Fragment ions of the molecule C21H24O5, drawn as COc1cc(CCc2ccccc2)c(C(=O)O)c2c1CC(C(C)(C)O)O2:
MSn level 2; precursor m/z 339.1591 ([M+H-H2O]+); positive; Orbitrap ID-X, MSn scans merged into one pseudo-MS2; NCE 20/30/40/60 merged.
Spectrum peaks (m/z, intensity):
major [> 30 %]:
91.0541 / 267.1018 / 321.1489 / 339.1593
moderate [5–30 %]:
65.0385 / 105.0698 / 165.0701 / 166.0779 / 173.0600 / 201.0548 / 237.0913 / 279.1019
